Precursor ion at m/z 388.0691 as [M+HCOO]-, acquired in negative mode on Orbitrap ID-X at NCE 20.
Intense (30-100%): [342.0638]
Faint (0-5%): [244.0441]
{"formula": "C15H18FNO3S2", "smiles": "C(c1ccsc1)C(C)(O)CNS(=O)(=O)Cc1cccc(F)c1"}
